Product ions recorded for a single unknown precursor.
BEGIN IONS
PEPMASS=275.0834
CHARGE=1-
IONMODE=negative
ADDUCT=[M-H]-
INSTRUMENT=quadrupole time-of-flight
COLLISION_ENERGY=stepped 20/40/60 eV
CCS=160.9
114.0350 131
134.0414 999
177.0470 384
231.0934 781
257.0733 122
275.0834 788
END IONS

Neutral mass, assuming [M-H]-: 275.0834 + 1.0073 = 276.0907 Da.
Mass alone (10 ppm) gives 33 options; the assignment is C14H13FN2O3, error -1.2 ppm, RDBE 9.
Reading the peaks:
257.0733 C14H10FN2O2-, loss of water (H2O)
231.0934 C13H12FN2O-, loss of carbon dioxide (CO2)
177.0470 C9H6FN2O-, loss of C5H6O2
134.0414 C8H5FN-, loss of C6H7NO3
114.0350 C8H4N-, loss of C6H8FNO3
Structural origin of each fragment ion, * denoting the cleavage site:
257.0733 *C(=O)C1CCN(C(=O)c2cc3cc(F)ccc3[nH]2)C1
231.0934 *C1CCN(C(=O)c2cc3cc(F)ccc3[nH]2)C1
177.0470 *N(*)C(=O)c1cc2cc(F)ccc2[nH]1
134.0414 *c1cc2cc(F)ccc2[nH]1
Conclusion: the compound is c1c(F)ccc2[nH]c(C(=O)N3CCC(C(=O)O)C3)cc12, formula C14H13FN2O3.
